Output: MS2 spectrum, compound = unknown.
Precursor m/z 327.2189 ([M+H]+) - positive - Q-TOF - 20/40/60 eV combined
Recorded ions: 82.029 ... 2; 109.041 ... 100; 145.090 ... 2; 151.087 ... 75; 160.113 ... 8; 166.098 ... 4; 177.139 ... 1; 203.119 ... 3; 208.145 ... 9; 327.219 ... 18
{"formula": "C19H26N4O", "smiles": "Cc1c(C(=O)N2Cc3ccccc3N(C)CC2C)cnn1C(C)C"}
